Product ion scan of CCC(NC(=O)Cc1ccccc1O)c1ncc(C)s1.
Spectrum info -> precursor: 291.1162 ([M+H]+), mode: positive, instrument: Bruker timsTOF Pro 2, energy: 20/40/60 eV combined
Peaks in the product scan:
157.0798 37 C7H13N2S+
140.0534 999 C7H10NS+
112.0222 108 C5H6NS+
107.0498 137 C7H7O+
79.0551 22 C6H7+
77.0393 48 C6H5+
73.0114 59
Ion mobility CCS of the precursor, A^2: 165.6
